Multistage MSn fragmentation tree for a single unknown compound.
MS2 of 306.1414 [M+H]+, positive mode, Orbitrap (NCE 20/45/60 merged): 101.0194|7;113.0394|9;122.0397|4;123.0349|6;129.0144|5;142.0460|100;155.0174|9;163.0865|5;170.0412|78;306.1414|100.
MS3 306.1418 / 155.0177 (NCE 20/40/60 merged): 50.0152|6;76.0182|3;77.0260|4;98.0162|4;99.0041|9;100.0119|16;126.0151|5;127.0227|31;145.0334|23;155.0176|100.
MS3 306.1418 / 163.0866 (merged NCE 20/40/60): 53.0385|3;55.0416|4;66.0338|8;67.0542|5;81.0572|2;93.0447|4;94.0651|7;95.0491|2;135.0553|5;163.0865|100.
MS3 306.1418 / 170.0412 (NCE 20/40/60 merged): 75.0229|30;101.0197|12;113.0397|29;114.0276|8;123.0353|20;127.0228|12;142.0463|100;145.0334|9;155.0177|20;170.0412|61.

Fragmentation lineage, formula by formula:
C16H18F2N3O+, minus C9H15N2 gives C7H3F2NO+
C16H18F2N3O+, minus C7H7F2N gives C9H11N2O+
C16H18F2N3O+, minus C8H12N2 gives C8H6F2NO+
FORMULA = C16H17F2N3O
SMILES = CN(C(=O)c1c2c(nn1C)CCCC2)c1cc(F)ccc1F
